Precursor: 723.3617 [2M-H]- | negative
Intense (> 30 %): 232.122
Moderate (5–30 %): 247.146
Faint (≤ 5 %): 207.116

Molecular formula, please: C19H26N2O5. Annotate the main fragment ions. 247.146 C14H19N2O2-. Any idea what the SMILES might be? O(C)c1ccc(NC(=O)C(C)(C)C(=O)O)cc1NC(=O)C1CCCCC1. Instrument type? Bruker timsTOF Pro 2. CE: 60 eV. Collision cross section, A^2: 263.5.
